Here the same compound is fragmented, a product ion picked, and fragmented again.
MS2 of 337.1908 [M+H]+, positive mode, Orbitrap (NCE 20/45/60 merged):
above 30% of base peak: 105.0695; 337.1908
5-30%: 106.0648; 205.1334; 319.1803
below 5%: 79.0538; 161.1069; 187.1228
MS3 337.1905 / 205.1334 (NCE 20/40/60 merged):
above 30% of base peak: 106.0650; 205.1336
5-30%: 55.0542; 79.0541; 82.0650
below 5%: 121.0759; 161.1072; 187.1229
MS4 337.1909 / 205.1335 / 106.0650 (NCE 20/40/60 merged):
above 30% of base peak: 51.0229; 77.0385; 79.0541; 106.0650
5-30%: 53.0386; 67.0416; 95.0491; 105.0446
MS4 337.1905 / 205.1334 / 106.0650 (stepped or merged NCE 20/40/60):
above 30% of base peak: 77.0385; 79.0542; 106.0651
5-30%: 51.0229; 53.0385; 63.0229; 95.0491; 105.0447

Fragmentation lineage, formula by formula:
C21H25N2O2+, minus C9H8O gives C12H17N2O+, minus C5H9NO gives C7H8N+
C21H25N2O2+, minus C9H8O gives C12H17N2O+, minus C5H9NO gives C7H8N+
1. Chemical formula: C21H24N2O2
2. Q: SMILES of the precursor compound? Cc1cccc(CC(=O)Nc2ccc(C)c(N3CCCCC3=O)c2)c1
